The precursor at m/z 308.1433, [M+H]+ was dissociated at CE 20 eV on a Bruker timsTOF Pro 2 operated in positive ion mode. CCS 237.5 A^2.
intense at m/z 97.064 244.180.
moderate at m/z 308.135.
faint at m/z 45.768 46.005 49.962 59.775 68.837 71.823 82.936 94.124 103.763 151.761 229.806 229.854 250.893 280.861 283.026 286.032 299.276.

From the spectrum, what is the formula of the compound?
C15H21N3O2S
Canonical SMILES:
Cc1c(C)c(C)c(S(=O)(=O)Cc2ncnn2C)c(C)c1C
